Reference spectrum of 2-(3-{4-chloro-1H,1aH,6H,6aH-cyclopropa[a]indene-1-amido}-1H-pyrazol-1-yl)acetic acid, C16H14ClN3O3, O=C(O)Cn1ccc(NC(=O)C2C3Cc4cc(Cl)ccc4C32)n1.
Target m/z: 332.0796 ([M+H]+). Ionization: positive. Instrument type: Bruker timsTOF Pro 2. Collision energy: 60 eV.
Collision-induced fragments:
**INTENSE** 128.0626 [C10H8+]
**MODERATE** 96.0571 [C4H6N3+],122.0347 [C5H4N3O+],127.0552 [C10H7+],149.0164 [C9H6Cl+],163.0313 [C10H8Cl+]
**FAINT** 102.0483 [C8H6+],129.0710 [C10H9+]
Collision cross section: 241.5
